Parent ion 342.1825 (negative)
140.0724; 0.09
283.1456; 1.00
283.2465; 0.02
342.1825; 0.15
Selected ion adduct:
[M-H]-
Monoisotopic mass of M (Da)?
343.1896
Which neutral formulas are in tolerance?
C19H25N3O3 (+0.5 ppm), C16H32ClF2NS (-4.2 ppm), C10H30N7O2PS (-6.3 ppm); 38 CHNOPSFCl formulas within 10 ppm
Elemental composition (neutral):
C19H25N3O3
Annotated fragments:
283.1456 C17H19N2O2-, 140.0724 C7H10NO2-
Write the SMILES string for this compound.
Cc1cccc2c(CCC(=O)N3CCCC(O)(CC(N)=O)C3)c[nH]c12
Which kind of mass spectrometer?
Bruker timsTOF Pro 2
Energy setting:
20 eV
Collision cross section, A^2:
171.9
